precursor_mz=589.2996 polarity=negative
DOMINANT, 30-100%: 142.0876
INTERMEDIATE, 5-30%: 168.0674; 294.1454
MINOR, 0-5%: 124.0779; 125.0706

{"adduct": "[2M-H]-", "formula": "C14H21N3O4", "smiles": "CC(C)c1cc(NC(=O)NC2CCC(C(=O)O)CC2)no1", "instrument": "Bruker timsTOF Pro 2", "collision_energy": "40 eV", "ccs": "254.6"}
